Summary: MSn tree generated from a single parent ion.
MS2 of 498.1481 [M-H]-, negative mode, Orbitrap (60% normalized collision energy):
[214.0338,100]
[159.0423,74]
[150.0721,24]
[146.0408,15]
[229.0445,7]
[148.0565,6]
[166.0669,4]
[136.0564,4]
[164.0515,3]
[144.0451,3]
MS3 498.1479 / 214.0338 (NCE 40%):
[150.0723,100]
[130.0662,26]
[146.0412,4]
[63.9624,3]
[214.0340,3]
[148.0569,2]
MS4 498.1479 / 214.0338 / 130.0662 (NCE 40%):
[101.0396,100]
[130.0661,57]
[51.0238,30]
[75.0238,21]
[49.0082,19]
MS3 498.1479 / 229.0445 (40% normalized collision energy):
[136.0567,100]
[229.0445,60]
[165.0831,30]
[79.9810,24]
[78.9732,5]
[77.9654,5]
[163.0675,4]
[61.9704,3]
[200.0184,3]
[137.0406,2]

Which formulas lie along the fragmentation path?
C23H24F4N3O3S-, minus C14H15F3N2O gives C9H9FNO2S-, minus FHO2S gives C9H8N-
FORMULA: C23H25F4N3O3S
CLASS: Carboxylic acids and derivatives / Amino acids, peptides, and analogues
SMILES: O=C(C(Cc1cccc(C(F)(F)F)c1)NS(=O)(=O)c1cc(F)c2c(c1)CCNC2)N1CCCC1
NAME: PFI-2
